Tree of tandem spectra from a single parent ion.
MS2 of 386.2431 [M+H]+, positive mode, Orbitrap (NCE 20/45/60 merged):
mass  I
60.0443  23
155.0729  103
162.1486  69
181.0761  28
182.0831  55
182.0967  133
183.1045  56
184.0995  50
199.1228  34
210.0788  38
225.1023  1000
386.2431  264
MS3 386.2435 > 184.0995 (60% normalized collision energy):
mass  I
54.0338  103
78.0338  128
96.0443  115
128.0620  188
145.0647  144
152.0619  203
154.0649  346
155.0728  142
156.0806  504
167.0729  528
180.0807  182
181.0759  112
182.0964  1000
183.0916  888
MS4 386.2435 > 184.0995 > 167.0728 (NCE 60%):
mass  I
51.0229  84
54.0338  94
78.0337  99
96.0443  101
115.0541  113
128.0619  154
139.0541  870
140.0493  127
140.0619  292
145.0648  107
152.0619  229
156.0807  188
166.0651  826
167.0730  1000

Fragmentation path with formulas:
C22H32N3O3+ -(C10H20NO3)-> C12H12N2+ -(H3N)-> C12H9N+
1. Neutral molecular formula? C22H31N3O3
2. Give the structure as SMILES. CC(NC(=O)NC(CO)CC(O)C(C)(C)C)c1ccc(-c2ccncc2)cc1
